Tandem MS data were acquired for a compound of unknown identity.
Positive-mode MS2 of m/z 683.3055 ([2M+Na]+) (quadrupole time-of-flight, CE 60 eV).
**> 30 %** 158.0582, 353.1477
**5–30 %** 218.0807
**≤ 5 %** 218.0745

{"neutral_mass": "330.1580", "fragments": "353.1477 C18H22N2NaO4+; 158.0582 C8H9NNaO+", "formula": "C18H22N2O4", "groups": "amide, methoxy, benzene ring, pyridine", "smiles": "COc1cccc(COCC(=O)NCc2c(C)cc(C)[nH]c2=O)c1"}
